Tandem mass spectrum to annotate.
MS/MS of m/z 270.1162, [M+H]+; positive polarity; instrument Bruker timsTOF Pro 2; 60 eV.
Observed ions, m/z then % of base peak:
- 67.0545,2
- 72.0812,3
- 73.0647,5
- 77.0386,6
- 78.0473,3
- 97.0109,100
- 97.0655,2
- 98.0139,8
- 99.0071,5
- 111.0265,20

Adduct [M+H]+ -> M = 270.1162 - 1.0073 = 269.1089 Da
Taking C13H19NO3S from the 16 candidates at 10 ppm (+1.3 ppm error, RDBE 5).
Sub-formulas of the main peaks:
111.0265 C6H7S+, loss of C7H13NO3
97.0109 C5H5S+, loss of C8H15NO3
77.0386 C6H5+, loss of C7H15NO3S
73.0647 C4H9O+, loss of C9H11NO2S
72.0812 C4H10N+, loss of C9H10O3S
Matched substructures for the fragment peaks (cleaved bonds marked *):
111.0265 *CCc1ccsc1
97.0109 *Cc1ccsc1
72.0812 *NC(*)(C)CC
Everything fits 3-methyl-3-[3-(thiophen-3-yl)propanamido]pentanoic acid, C13H19NO3S, SMILES c1(CCC(=O)NC(C)(CC)CC(=O)O)ccsc1.
Because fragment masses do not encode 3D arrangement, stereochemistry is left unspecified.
